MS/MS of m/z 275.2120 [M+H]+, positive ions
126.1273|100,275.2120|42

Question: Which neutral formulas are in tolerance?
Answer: C17H26N2O (+0.8 ppm), C14H27FN2O2 (-3.4 ppm)
Question: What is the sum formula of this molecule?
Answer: C17H26N2O
Question: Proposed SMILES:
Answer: CCCN1CCCCC1C(=O)Nc1c(C)cccc1C
Question: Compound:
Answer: Ropivacaine
Question: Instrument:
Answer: Orbitrap ID-X
Question: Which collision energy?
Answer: NCE 20%
